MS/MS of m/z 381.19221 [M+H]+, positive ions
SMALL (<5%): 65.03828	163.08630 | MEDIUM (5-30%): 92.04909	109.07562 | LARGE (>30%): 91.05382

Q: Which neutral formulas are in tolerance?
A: C21H24N4O3 (+0.2 ppm), C11H22F2N10O3 (+1.3 ppm), C14H24N10OS (-1.6 ppm); 35 CHNOPSFCl formulas within 5 ppm
Q: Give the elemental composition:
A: C21H24N4O3
Q: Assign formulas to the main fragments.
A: 109.07562 C6H9N2+; 92.04909 C6H6N+; 91.05382 C7H7+
Q: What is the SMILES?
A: O=C(CCNC(=O)C1CC(=O)N(Cc2ccccc2)C1)NCc1cccnc1
Q: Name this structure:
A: 3-[(1-benzyl-5-oxopyrrolidin-3-yl)formamido]-N-[(pyridin-3-yl)methyl]propanamide
Q: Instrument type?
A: Orbitrap ID-X
Q: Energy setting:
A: NCE 60%
